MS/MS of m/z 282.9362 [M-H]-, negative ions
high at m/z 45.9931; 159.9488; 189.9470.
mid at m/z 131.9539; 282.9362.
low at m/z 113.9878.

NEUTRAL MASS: 283.9425
FORMULA: C7H6Cl2N2O4S
FRAGMENTS: 189.9470 C6H2Cl2NO2-, 159.9488 C6H2Cl2O-, 45.9931 NO2-
RDBE: 5
SMILES: CNS(=O)(=O)c1c(Cl)cc(Cl)cc1[N+](=O)[O-]
INSTRUMENT: Orbitrap ID-X, MSn scans merged into one pseudo-MS2
COLLISION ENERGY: stepped or merged NCE 15/20/40/60
